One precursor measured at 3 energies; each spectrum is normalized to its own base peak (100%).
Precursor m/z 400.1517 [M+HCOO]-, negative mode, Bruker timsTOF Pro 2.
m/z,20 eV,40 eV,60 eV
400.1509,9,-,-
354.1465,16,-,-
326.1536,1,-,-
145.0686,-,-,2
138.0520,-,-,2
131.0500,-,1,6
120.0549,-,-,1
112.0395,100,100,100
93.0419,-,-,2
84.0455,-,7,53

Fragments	354.1465 C19H20N3O4-; 112.0395 C5H6NO2-; 84.0455 C4H6NO-
Formula	C19H21N3O4
Smiles	c1(C)cccc2cc(C(=O)N3CC(N4CC(C(=O)NC)CC4=O)C3)oc12
